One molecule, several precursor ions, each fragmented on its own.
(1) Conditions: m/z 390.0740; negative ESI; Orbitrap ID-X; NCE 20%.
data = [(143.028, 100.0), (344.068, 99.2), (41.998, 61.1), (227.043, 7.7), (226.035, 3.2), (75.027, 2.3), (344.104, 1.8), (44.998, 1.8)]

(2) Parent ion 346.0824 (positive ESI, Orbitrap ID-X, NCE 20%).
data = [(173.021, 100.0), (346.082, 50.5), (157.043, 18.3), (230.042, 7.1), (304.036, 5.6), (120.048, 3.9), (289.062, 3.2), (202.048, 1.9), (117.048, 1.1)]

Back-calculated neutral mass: 345.0758 from 390.0740 as [M+HCOO]-, 345.0751 from 346.0824 as [M+H]+.
Q: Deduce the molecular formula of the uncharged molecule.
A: C14H14F3N3O2S
Q: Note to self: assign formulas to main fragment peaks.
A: from the [M+HCOO]- precursor, 344.068 C14H13F3N3O2S-, 41.998 CNO-
Q: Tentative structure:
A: C(F)(F)(F)c1cccc(C(=O)NCc2nnc(SCCC)o2)c1
